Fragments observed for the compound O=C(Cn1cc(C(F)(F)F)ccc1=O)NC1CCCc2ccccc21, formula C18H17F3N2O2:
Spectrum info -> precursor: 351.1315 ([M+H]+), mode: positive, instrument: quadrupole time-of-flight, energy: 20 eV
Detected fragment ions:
strong (>30%): 131.086 204.027 [C8H5F3NO2+]
medium (5-30%): 221.054 [C8H8F3N2O2+]
weak (<5%): 155.102
CCS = 250.8
